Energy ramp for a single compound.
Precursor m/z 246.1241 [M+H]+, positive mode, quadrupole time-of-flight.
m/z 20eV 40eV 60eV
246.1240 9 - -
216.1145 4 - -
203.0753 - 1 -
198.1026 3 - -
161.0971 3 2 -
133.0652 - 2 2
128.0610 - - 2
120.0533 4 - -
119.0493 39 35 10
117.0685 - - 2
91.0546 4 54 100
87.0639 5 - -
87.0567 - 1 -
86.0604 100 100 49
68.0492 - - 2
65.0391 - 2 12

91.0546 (C7H7+) becomes the base peak at high energy, while 86.0604 (C4H8NO+) holds that role at low energy.
Fragments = 91.0546 C7H7+, 86.0604 C4H8NO+
Formula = C13H15N3O2
Smiles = Cc1cccc(-c2nc(C3COCCN3)no2)c1
Name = 3-[5-(3-methylphenyl)-1,2,4-oxadiazol-3-yl]morpholine
